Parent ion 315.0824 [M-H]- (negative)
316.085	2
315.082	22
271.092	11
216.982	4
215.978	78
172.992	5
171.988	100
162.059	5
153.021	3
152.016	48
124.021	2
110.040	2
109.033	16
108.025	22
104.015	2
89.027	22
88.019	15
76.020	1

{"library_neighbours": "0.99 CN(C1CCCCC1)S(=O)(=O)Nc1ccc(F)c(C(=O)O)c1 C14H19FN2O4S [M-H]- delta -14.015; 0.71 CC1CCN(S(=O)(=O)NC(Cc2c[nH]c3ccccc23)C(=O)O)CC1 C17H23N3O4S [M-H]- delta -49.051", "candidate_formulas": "C13H17FN2O4S (+1.2 ppm), C10H16ClF3N4O2 (-5.4 ppm), C19H12F4 (+6.8 ppm); 65 CHNOPSFCl formulas within 10 ppm", "formula": "C13H17FN2O4S", "neutral_losses": "CO2 (carbon dioxide) to 271.092", "smiles": "CC1CCN(S(=O)(=O)Nc2ccc(F)c(C(=O)O)c2)CC1", "name": "2-fluoro-5-{[(4-methylpiperidin-1-yl)sulfonyl]amino}benzoic acid", "instrument": "Bruker timsTOF Pro 2", "collision_energy": "stepped 20/40/60 eV", "ccs": "169.0"}
